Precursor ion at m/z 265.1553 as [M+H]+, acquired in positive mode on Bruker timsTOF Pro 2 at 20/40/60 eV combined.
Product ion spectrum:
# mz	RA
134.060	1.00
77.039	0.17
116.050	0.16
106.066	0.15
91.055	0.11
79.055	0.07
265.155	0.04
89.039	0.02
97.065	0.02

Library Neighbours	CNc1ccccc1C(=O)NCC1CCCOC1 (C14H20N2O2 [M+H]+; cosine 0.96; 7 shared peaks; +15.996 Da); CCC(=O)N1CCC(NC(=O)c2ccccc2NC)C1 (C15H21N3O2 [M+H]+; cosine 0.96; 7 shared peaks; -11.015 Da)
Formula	C14H20N2O3
Fragments	134.060 C8H8NO+; 116.050 C8H6N+; 106.066 C7H8N+; 91.055 C7H7+; 79.055 C6H7+; 77.039 C6H5+
Smiles	CNc1ccccc1C(=O)NCC1(O)CCOC1C
